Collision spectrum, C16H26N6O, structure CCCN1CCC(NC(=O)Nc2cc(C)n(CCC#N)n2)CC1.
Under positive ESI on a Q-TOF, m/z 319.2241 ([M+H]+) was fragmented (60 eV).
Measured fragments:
LARGE [above 30% of base peak]: [124.051 [C5H6N3O+],126.129 [C8H16N+]]
MEDIUM [5-30%]: [84.082 [C5H10N+],96.056 [C4H6N3+],98.072 [C4H8N3+],98.098 [C6H12N+],110.072 [C5H8N3+],136.051 [C6H6N3O+],169.134 [C9H17N2O+]]
SMALL [below 5%]: [81.045 [C4H5N2+],82.066 [C5H8N+],124.113 [C8H14N+],127.087 [C6H11N2O+]]
Ion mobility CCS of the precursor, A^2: 177.1
